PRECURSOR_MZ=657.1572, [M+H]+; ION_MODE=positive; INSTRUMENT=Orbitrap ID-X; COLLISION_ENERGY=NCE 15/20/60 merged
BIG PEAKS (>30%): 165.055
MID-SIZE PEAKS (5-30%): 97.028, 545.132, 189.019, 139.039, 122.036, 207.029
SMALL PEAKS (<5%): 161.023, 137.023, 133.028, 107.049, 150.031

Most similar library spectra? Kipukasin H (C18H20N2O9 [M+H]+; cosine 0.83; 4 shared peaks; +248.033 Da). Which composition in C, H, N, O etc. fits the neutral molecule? C30H28N2O15. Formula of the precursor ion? C30H29N2O15+. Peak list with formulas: 207.029 C10H7O5+; 189.019 C10H5O4+; 165.055 C9H9O3+; 139.039 C7H7O3+; 122.036 C7H6O2+. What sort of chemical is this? Nucleosides, nucleotides, and analogues > Pyrimidine nucleosides. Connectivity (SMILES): C=C(Oc1cc(C(=O)OCC2OC(n3ccc(=O)[nH]c3=O)C(OC(C)=O)C2OC(=O)c2c(C)cc(O)cc2OC)ccc1O)C(=O)O.
